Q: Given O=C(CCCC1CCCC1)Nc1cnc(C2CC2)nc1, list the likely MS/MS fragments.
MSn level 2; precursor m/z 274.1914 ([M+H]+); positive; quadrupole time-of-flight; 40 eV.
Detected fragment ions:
136.0873 100, 108.0559 47, 109.0764 11, 93.0701 6, 274.1919 6
79.0544 5, 95.0859 4, 81.0448 4, 137.0718 3, 121.1012 2
77.0387 2
